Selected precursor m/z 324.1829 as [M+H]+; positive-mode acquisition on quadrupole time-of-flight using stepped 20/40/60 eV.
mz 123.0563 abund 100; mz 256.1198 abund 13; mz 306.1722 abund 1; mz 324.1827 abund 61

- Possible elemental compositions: C17H26ClN3O (-2.5 ppm), C18H21N5O (+3.1 ppm), C10H25N7O3S (+5.2 ppm), C13H21F4N5 (+7.2 ppm), C17H25NO5 (+7.3 ppm); 21 CHNOPSFCl formulas within 10 ppm
- Identify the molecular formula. C18H21N5O
- What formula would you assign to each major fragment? 256.1198 C13H14N5O+, 123.0563 C6H7N2O+
- Functional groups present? amide, benzene ring, imidazole, pyrazole
- Output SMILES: n1c(C)c(C(=O)Nc2nc3ccccc3n2C2CCCC2)cn1C
